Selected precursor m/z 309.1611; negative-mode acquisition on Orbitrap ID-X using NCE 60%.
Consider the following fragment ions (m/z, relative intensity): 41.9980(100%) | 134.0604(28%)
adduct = [M-H]-
candidate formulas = C19H22N2O2 (+0.8 ppm), C9H20F2N8O2 (+2.1 ppm), C14H25F3N2S (-2.2 ppm), C16H26ClF3 (+2.8 ppm); 13 CHNOPSFCl formulas within 5 ppm
formula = C19H22N2O2
smiles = Cc1cccc(C(=O)NCC(C)NC(=O)c2cccc(C)c2)c1
